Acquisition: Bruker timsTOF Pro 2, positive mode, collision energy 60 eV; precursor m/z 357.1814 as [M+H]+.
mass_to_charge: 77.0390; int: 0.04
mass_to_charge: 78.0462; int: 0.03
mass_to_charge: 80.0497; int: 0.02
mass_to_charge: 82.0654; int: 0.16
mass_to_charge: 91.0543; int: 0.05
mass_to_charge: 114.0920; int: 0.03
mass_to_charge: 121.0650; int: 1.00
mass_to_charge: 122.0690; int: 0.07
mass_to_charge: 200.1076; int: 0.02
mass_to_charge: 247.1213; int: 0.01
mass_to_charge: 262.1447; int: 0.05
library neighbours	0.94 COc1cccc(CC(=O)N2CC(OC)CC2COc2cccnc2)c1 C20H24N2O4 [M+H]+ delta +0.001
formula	C20H24N2O4
fragments	262.1447 C15H20NO3+, 121.0650 C8H9O+, 114.0920 C6H12NO+, 91.0543 C7H7+, 82.0654 C5H8N+, 77.0390 C6H5+
smiles	O(CC1CC(OC)CN1C(=O)Cc1ccc(OC)cc1)c1cccnc1
